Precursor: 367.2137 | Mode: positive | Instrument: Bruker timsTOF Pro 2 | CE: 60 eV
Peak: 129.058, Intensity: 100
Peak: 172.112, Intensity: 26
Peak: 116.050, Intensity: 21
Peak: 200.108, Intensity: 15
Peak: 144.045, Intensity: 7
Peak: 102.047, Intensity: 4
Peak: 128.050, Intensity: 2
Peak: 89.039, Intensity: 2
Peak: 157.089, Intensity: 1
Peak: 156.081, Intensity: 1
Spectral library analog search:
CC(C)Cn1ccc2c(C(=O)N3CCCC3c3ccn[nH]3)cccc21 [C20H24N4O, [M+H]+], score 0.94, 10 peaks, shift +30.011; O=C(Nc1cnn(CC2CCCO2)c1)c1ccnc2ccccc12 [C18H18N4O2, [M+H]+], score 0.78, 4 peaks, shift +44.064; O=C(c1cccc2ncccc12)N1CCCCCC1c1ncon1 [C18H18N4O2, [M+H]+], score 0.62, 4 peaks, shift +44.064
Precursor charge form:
[M+H]+
Neutral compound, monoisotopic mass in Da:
366.2056
Formulas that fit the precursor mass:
C21H26N4O2 (+2.3 ppm), C11H27FN10OS (-2.7 ppm), C17H31FO7 (+2.8 ppm), C14H23FN10O (+6.5 ppm), C11H30N10S2 (-8.8 ppm); 40 CHNOPSFCl formulas within 10 ppm
Identify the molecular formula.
C21H26N4O2
Which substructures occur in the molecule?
amide, benzene ring, indole, piperidine
Translate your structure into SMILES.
C(=O)(c1cccc2c1ccn2CC(C)C)N1CCCCC1c1noc(C)n1
What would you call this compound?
4-[2-(5-methyl-1,2,4-oxadiazol-3-yl)piperidine-1-carbonyl]-1-(2-methylpropyl)-1H-indole
